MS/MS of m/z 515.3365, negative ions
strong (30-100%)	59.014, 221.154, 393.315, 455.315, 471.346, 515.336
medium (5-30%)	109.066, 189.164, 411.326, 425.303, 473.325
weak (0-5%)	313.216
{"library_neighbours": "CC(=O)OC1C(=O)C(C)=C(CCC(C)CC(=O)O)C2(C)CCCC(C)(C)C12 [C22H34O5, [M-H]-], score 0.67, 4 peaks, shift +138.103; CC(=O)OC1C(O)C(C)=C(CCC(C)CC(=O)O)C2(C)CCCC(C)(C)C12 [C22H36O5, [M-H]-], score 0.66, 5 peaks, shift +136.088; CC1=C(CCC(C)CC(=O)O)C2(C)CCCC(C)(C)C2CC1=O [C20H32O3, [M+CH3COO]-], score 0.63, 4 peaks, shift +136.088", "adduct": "[M-H]-", "formula": "C31H48O6", "fragments": "455.315 C29H43O4-; 221.154 C14H21O2-; 59.014 C2H3O2-", "diagnostic_ions": "59.014 = acetate or sugar cross-ring ion", "np_class": "Terpenoids; Triterpenoids; Fusidane triterpenoids", "name": "fusidic acid", "smiles": "CC12CCC3C(C)C(O)CCC3(C)C1C(O)CC1C(=C(CCC=C(C)C)C(=O)O)C(OC(C)=O)CC12C", "reported_from": "Escherichia coli", "instrument": "Orbitrap ID-X", "collision_energy": "NCE 20"}
